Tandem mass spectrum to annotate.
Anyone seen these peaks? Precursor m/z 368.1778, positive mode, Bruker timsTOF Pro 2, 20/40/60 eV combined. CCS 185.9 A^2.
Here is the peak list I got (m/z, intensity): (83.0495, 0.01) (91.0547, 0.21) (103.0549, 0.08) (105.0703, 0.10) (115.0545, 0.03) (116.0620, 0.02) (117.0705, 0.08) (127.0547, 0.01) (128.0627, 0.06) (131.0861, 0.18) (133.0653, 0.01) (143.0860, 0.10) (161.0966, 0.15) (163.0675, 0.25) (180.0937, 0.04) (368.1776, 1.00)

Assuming [M+H]+, subtracting the adduct gives 368.1778 - 1.0073 = 367.1705 Da for the neutral.
Of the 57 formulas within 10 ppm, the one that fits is C21H22FN3O2 (+2.5 ppm, RDBE 12).
Interpreting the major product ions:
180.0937 C9H11FN3+, loss of C12H12O2
163.0675 C9H8FN2+, loss of C12H15NO2
161.0966 C11H13O+, loss of C10H10FN3O
143.0860 C11H11+, loss of C10H12FN3O2
105.0703 C8H9+, loss of C13H14FN3O2
91.0547 C7H7+, loss of C14H16FN3O2
Substructures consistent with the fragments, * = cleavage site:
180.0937 *NCc1nc2cc(F)ccc2n1C
163.0675 *Cc1nc2cc(F)ccc2n1C
161.0966 *C1(c2ccccc2)CCOCC1
Hence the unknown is Cn1c(CNC(=O)C2(c3ccccc3)CCOCC2)nc2cc(F)ccc21, corresponding to C21H22FN3O2.
